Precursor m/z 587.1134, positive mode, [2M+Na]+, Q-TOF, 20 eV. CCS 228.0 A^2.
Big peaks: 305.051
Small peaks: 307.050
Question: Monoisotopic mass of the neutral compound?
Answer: 282.0609
Question: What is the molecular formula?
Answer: C11H14N4OS2
